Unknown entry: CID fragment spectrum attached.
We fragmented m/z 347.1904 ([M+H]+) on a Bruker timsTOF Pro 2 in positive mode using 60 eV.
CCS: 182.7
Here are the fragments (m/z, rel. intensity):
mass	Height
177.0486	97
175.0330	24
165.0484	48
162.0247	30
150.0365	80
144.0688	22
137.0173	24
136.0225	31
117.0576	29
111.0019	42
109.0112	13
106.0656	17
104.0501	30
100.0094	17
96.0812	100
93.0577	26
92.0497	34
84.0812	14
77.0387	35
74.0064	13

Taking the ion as [M+H]+, the neutral mass is 347.1904 - 1.0073 = 346.1831 Da.
10 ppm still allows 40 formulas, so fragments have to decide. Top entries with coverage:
C18H26N4OS +1.1 ppm, 100%
C10H22N10O4 +1.7 ppm, 87%
C15H24F2N4O3 +4.3 ppm, 85%
C11H23FN10S +5.6 ppm, 97%
Result: C18H26N4OS explains the most MS/MS signal at +1.1 ppm, RDBE 8.
Subformula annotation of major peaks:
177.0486 C9H9N2S+, loss of C9H18N2O
165.0484 C8H9N2S+, loss of C10H18N2O
162.0247 C8H6N2S+, loss of C10H21N2O
96.0812 C6H10N+, loss of C12H17N3OS
93.0577 C6H7N+, loss of C12H20N3OS
92.0497 C6H6N+, loss of C12H21N3OS
77.0387 C6H5+, loss of C12H22N4OS
Assign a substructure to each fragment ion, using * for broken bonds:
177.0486 *Cc1c(C2CC2)nc2sccn12
165.0484 *c1c(C2CC2)nc2sccn12
162.0247 *c1c(C2CC2)nc2sccn12
96.0812 *CN1CCCC(*)C1
Our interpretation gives N-[1-({6-cyclopropylimidazo[2,1-b][1,3]thiazol-5-yl}methyl)piperidin-3-yl]butanamide (C18H26N4OS): CCCC(=O)NC1CCCN(Cc2c(C3CC3)nc3sccn23)C1
